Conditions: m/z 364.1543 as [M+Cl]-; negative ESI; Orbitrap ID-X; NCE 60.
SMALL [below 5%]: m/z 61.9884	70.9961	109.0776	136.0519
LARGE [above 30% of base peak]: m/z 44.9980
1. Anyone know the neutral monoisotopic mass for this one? 329.1852
2. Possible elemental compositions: C13H28FNO7 (-0.2 ppm), C17H23N5O2 (-0.8 ppm), C14H27ClF3N3 (+1.0 ppm); 13 CHNOPSFCl formulas within 5 ppm
3. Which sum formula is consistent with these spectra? C17H23N5O2
4. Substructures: amide, methoxy, pyridine
5. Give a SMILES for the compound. COc1ccc(-c2cn(CC(=O)NC3CCCCCC3)nn2)cn1
